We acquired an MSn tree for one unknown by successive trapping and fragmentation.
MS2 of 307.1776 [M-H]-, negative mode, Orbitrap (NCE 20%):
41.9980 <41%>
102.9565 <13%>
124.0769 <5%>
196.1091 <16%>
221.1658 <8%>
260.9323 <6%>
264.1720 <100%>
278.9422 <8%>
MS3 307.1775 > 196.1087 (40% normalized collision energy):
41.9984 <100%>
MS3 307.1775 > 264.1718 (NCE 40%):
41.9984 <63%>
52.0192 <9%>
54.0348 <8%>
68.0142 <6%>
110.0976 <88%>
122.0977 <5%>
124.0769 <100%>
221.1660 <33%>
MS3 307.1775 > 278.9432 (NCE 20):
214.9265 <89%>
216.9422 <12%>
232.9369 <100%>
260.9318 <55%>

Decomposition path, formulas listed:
C15H23N4O3- -(C6H9NO)-> C9H14N3O2-
C15H23N4O3- -(CHNO)-> C14H22N3O2-
{"formula": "C15H24N4O3", "smiles": "CC(C)(C)n1cc(CNC(=O)NCC2CCC2)c(=O)[nH]c1=O"}
